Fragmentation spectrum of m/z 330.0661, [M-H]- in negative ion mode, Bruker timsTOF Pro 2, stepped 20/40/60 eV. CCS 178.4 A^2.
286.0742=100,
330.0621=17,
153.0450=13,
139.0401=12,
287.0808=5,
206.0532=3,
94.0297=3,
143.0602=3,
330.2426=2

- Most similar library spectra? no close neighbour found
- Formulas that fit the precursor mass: C13H17NO7S (+2.4 ppm), C9H8F3N9O2 (-5.8 ppm), C14H13F4N3S (-9.8 ppm); 77 CHNOPSFCl formulas within 10 ppm
- Predicted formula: C13H17NO7S
- Translate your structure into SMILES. COC(=O)c1cc(S(=O)(=O)N2CCCC(C(=O)O)C2)oc1C
